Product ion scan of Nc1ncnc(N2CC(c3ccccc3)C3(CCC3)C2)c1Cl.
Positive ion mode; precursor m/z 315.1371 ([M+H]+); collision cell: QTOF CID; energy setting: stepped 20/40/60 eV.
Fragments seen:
**faint (below 5%)** 129.0097,118.0177
**moderate (5-30%)** 287.1061,145.0286,129.0700,128.0630,91.0549
**intense (above 30% of base peak)** 315.1378,157.0285
